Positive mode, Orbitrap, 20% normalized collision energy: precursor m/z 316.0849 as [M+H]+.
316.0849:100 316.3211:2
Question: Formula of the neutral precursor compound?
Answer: C16H14ClN3O2
